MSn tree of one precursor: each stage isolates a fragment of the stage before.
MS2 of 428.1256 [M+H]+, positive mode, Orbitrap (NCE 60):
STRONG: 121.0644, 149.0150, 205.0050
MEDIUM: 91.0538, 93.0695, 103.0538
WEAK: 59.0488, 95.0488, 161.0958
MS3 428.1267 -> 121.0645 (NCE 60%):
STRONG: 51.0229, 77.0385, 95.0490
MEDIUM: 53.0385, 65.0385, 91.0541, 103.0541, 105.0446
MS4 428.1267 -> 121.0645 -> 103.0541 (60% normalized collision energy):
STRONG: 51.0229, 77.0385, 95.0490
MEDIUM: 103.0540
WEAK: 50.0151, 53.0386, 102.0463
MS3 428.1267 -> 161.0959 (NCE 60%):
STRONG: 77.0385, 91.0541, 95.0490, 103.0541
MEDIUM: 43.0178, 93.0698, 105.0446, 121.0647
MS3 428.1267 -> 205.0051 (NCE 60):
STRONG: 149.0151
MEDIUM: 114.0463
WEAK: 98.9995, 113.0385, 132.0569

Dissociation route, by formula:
C23H23ClNO5+ -(C15H14ClNO4)-> C8H9O+ -(H2O)-> C8H7+
C23H23ClNO5+ -(C12H10ClNO4)-> C11H13O+
C23H23ClNO5+ -(C12H17NO3)-> C11H6ClO2+
Predicted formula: C23H22ClNO5. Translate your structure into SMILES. c1(-c2ccc(Cl)cc2)ccc(C(=O)NCCc2ccc(OC(C)(C)C(=O)O)cc2)o1.
